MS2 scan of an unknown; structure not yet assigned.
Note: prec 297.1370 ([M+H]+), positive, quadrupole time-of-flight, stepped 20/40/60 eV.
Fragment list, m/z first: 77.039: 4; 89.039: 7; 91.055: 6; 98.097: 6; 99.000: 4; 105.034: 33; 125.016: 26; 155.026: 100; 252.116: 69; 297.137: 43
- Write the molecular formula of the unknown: C15H21ClN2O2
- Any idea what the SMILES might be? COc1cccc(CN2CCCCC2(C)C(N)=O)c1Cl
